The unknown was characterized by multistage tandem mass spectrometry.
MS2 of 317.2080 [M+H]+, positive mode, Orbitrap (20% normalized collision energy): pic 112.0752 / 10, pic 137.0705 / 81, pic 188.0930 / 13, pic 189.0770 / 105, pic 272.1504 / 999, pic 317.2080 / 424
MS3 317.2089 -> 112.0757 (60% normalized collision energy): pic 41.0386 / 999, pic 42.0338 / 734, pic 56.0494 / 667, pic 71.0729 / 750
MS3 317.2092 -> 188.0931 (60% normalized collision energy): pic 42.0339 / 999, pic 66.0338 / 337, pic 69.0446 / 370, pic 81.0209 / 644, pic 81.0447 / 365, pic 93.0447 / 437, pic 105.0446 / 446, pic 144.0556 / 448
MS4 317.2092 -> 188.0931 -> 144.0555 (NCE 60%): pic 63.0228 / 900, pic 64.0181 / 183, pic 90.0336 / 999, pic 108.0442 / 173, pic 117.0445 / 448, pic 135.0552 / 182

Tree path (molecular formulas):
C16H25N6O+ -(C10H15N5)-> C6H10NO+
C16H25N6O+ -(C7H15NO)-> C9H10N5+ -(CH4N2)-> C8H6N3+
1. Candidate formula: C16H24N6O
2. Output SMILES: Cc1nn(C)c(-n2cccn2)c1C(=O)NC1CCCC1N(C)C
